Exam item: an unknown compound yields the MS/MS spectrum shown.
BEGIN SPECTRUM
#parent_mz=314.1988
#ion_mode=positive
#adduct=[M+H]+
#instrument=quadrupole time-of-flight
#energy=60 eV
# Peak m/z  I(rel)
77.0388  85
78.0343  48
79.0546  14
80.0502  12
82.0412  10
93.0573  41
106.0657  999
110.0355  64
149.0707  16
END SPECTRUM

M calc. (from [M+H]+): 314.1988 - 1.0073 = 313.1915 Da
Even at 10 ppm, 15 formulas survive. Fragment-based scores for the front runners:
C14H24FN5O2 +0.4 ppm, 100%
C15H28N3O2P -1.2 ppm, 100%
C17H23N5O +4.0 ppm, 100%
Candidate C17H23N5O preferred (+4.0 ppm, RDBE 9); candidates such as C14H24FN5O2 achieve the same coverage only with more heteroatom kinds.
Observed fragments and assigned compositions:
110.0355 C4H4N3O+, loss of C13H20N2
106.0657 C7H8N+, loss of C10H16N4O
93.0573 C6H7N+, loss of C11H17N4O
78.0343 C5H4N+, loss of C12H20N4O
77.0388 C6H5+, loss of C11H19N5O
Which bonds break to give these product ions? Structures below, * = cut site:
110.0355 *C(=O)Nc1ccnn1*
106.0657 *CCc1ccncc1
93.0573 *Cc1ccncc1
78.0343 *c1ccncc1
Spectrum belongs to 3-(1-cyclohexyl-1H-pyrazol-5-yl)-1-[2-(pyridin-4-yl)ethyl]urea (C17H23N5O); structure given as O=C(NCCc1ccncc1)Nc1ccnn1C1CCCCC1.
